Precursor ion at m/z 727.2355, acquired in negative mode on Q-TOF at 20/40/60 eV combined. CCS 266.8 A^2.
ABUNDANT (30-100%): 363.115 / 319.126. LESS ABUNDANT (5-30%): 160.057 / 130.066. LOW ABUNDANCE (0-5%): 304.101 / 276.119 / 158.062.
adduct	[2M-H]-
neutral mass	364.1223
formula	C21H17FN2O3
precursor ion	C42H33F2N4O6-
smiles	c1cccc2c1CC(NC(=O)c1cc(C)nc3cc(F)ccc13)(C(=O)O)C2
